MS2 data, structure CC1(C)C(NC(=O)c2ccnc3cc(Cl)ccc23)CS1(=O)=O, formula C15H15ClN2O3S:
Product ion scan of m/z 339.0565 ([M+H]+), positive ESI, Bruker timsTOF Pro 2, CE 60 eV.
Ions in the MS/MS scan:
163.0191 / 100, 128.0500 / 22 C9H6N+, 178.0419 / 18, 143.0737 / 18, 115.0548 / 8, 179.0351 / 6 C9H8ClN2+
Collision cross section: 180.6
